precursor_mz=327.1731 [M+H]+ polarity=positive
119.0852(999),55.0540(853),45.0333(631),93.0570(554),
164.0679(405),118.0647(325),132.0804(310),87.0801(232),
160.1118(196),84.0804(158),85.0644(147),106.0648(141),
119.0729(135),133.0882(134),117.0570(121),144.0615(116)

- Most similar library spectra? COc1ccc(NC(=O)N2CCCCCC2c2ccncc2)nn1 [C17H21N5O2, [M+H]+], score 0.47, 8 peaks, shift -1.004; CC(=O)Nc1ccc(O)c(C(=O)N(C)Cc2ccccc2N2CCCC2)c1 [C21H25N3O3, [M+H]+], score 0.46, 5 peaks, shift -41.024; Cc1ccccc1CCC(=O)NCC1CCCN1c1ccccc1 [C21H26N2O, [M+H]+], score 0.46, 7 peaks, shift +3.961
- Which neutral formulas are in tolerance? C16H26N2O3S (-1.8 ppm), C9H23FN8O2S (+2.9 ppm), C16H24ClFN4 (-4.7 ppm); 19 CHNOPSFCl formulas within 5 ppm
- Write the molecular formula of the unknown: C16H26N2O3S
- What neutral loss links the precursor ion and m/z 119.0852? C7H16N2O3S
- What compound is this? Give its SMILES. COCC(C)CS(=O)(=O)N1CCCC1CCc1ccccn1
- Instrument: Orbitrap ID-X
- CE: NCE 60%
